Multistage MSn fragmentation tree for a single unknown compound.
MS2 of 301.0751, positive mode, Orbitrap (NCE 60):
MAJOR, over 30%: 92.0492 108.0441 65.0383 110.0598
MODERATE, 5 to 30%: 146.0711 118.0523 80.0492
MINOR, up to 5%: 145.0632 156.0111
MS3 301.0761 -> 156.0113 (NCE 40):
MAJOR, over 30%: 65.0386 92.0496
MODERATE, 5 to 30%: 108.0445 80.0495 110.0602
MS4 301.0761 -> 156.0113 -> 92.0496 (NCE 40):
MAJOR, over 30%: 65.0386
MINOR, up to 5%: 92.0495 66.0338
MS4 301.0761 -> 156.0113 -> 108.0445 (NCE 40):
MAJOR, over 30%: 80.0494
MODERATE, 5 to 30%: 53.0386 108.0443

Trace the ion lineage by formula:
C14H13N4O2S+ -(C8H7N3)-> C6H6NO2S+ -(O2S)-> C6H6N+
C14H13N4O2S+ -(C8H7N3)-> C6H6NO2S+ -(OS)-> C6H6NO+
Adduct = [M+H]+
Formula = C14H12N4O2S
Class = Diazanaphthalenes / Benzodiazines
Name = sulfaquinoxaline
Smiles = Nc1ccc(S(=O)(=O)Nc2cnc3ccccc3n2)cc1
